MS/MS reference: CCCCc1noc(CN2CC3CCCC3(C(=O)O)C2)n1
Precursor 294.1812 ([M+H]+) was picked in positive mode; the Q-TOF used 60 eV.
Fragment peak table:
77.0387	57	C6H5+
79.0542	88	C6H7+
81.0698	67	C6H9+
91.0543	28	C7H7+
93.0701	49	C7H9+
95.0857	24	C7H11+
110.0965	57	C7H12N+
168.1028	100	C9H14NO2+
